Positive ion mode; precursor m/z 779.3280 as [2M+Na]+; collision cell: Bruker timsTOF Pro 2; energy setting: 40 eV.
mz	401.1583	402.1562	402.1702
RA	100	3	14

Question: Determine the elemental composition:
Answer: C21H22N4O3
Question: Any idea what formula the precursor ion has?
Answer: C42H44N8NaO6+
Question: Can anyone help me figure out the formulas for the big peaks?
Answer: 401.1583 C21H22N4NaO3+
